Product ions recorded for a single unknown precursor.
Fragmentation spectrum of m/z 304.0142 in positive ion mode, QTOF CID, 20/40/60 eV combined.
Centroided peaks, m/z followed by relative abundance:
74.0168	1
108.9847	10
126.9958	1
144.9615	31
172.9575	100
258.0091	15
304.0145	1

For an [M+H]+ ion, the uncharged species has mass 304.0142 - 1.0073 = 303.0069 Da.
How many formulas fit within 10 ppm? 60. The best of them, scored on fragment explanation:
C12H11Cl2NO4 +1.4 ppm, 100%
C8H6FN5O5S -1.5 ppm, 100%
C11H11ClNO5P +1.9 ppm, 100%
C9H10N3O5PS -3.2 ppm, 100%
C10H10ClN3O4S -3.7 ppm, 100%
Equal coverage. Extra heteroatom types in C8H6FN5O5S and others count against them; C12H11Cl2NO4 stands (+1.4 ppm, RDBE 7).
Product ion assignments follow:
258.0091 C11H10Cl2NO2+, loss of formic acid (or H2O + CO) (CH2O2)
172.9575 C7H3Cl2O+, loss of C5H9NO3
144.9615 C6H3Cl2+, loss of C6H9NO4
108.9847 C6H2Cl+, loss of C6H10ClNO4
Observed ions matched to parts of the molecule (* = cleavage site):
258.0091 *C1COCCN1C(=O)c1cc(Cl)ccc1Cl
172.9575 *C(=O)c1cc(Cl)ccc1Cl
144.9615 *c1cc(Cl)ccc1Cl
Verdict: C1(C(=O)O)COCCN1C(=O)c1cc(Cl)ccc1Cl (formula C12H11Cl2NO4).
